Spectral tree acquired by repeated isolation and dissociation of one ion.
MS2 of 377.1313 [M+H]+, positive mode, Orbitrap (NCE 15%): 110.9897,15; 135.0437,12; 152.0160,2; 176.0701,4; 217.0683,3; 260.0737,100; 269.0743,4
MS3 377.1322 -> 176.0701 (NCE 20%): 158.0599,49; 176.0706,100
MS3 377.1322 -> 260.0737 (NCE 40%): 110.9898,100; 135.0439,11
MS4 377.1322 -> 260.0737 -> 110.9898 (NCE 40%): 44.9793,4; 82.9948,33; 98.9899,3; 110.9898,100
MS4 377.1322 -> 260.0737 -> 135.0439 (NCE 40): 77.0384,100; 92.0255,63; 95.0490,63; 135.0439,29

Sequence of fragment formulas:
C22H21N2O2S+ -(C12H11NS)-> C10H10NO2+
C22H21N2O2S+ -(C8H7N)-> C14H14NO2S+ -(C9H11NO)-> C5H3OS+
formula: C22H20N2O2S
smiles: COc1ccc(C(CNC(=O)c2cccs2)c2c[nH]c3ccccc23)cc1
